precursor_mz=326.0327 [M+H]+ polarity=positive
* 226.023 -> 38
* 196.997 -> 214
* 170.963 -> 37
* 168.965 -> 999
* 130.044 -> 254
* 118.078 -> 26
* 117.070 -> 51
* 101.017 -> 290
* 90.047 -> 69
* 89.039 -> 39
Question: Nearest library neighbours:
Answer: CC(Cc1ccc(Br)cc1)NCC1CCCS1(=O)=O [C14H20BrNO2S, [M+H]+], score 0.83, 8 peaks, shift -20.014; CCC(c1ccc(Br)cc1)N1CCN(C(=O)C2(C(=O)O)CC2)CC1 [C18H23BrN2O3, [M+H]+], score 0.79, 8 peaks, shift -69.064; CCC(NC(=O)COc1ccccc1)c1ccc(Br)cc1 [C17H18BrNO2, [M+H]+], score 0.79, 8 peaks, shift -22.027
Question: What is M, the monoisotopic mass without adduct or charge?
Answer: 325.0248
Question: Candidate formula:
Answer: C13H16BrN3S
Question: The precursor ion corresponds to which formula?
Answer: C13H17BrN3S+
Question: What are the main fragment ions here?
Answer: 226.023 C10H13BrN+, 196.997 C9H10Br+, 168.965 C7H6Br+, 130.044 C4H8N3S+, 117.070 C9H9+, 101.017 C3H5N2S+
Question: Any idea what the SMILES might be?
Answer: C(C)C(NCc1nnc(C)s1)c1ccccc1Br
Question: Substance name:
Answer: [1-(2-bromophenyl)propyl][(5-methyl-1,3,4-thiadiazol-2-yl)methyl]amine
Question: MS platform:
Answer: Bruker timsTOF Pro 2
Question: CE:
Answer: 20/40/60 eV combined
Question: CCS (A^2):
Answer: 165.1
